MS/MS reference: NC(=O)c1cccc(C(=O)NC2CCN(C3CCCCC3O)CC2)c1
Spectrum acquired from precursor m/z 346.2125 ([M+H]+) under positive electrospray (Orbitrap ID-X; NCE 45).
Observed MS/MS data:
strong (>30%): 84.081 182.154 148.039 217.098 81.070 231.113
medium (5-30%): 328.202 164.144
